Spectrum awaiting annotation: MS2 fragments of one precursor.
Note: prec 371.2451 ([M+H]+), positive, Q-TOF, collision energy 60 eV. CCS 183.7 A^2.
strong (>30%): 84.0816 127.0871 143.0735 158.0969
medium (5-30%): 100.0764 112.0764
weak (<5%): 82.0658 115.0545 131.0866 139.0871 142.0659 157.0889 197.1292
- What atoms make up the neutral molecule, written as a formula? C21H30N4O2
- Best-matching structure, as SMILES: Cc1cccc2[nH]cc(CCNC(=O)N3CCCC3CN3CCOCC3)c12
